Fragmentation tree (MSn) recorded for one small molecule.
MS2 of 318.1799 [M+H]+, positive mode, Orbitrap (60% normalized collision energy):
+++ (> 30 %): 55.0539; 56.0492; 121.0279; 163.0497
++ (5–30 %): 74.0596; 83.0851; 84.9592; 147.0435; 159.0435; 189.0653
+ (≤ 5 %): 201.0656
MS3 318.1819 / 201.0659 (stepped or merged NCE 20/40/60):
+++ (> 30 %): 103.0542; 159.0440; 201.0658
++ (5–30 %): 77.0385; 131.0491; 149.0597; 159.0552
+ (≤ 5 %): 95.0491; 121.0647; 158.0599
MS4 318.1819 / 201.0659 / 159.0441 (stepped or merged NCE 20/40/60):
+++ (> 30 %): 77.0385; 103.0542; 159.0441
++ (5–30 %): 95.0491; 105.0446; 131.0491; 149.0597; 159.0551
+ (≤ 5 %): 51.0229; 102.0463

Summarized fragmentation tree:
C17H24N3O3+, minus C6H15NO gives C11H9N2O2+, minus CH2N2 gives C10H7O2+
Candidate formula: C17H23N3O3
Translate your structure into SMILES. OC(CNC1CCCCC1)COc1ccc(-c2nnco2)cc1
